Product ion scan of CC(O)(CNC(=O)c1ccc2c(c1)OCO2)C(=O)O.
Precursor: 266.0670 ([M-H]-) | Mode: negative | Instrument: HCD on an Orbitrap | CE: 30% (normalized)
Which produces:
41.9985, 56 | 44.9982, 67 | 70.0300, 23 | 98.0250, 84 | 164.0357, 242 | 165.0196, 27 | 204.0671, 26 | 220.0619, 999 | 248.0570, 76 | 266.0675, 415
